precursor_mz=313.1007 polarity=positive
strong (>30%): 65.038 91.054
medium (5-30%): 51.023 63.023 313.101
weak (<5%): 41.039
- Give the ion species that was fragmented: [M+H]+
- Which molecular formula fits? C17H16N2O2S
- Main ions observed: 91.054 C7H7+
- Indicative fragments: 91.054 = benzyl/tropylium
- What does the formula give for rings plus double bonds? 11
- Can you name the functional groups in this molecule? sulfonamide, benzene ring, pyridine
- Compound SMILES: CN(Cc1ccccc1)S(=O)(=O)c1cccc2cccnc12
- MS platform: Orbitrap ID-X, MSn scans merged into one pseudo-MS2
- CE: stepped or merged NCE 20/30/40/60
